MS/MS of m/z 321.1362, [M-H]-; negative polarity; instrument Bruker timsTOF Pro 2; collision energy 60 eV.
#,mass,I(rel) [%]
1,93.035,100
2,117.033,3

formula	C18H18N4O2
fragments	117.033 C8H5O-, 93.035 C6H5O-
smiles	O=C(c1cccc2nn[nH]c12)N1CCCC1COc1ccccc1
